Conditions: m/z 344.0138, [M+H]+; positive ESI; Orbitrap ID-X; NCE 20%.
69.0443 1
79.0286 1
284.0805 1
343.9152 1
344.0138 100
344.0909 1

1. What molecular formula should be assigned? C14H10BrN5O
2. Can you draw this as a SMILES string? c1(C(=O)Nc2cccc(Br)c2)ccc(-n2ccnc2)nn1
